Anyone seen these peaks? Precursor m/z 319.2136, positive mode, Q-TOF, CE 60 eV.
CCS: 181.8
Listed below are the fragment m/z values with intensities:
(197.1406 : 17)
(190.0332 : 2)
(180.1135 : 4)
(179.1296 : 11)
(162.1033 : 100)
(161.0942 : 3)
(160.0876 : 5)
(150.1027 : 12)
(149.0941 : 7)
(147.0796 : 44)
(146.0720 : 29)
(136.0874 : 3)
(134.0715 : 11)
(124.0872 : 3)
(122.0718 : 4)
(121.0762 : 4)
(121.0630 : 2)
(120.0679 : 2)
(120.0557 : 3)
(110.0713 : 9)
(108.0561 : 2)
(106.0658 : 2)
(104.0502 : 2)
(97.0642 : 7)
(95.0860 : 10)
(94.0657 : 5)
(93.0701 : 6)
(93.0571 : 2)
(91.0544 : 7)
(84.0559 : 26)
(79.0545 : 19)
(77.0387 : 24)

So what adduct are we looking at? [M+H]+. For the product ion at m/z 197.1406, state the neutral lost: C8H10O. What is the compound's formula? C17H26N4O2. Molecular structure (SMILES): Cn1cnnc1C1CC(O)C(CNC(=O)C2CC3(CCC3)C2)C1. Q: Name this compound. N-{[(1R,2R,4S)-2-hydroxy-4-(4-methyl-4H-1,2,4-triazol-3-yl)cyclopentyl]methyl}spiro[3.3]heptane-2-carboxamide.
